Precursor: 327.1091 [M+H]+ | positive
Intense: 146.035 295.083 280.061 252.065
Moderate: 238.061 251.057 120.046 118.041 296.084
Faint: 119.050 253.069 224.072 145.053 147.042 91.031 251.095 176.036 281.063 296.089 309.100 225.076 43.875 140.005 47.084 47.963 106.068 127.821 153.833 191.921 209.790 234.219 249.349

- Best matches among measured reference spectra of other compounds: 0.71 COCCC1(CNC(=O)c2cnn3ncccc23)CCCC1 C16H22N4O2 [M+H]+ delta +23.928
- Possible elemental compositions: C16H14N4O4 (+1.0 ppm), C13H23FO4S2 (-1.1 ppm), C11H17F3N4O2S (-1.9 ppm), C13H24ClO5P (-9.7 ppm); 64 CHNOPSFCl formulas within 10 ppm
- Chemical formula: C16H14N4O4
- Annotation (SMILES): COC(=O)c1cc(OC)ccc1NC(=O)c1cn2cccnc2n1
- MS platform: Bruker timsTOF Pro 2
- CE: 40 eV
- CCS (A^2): 259.6
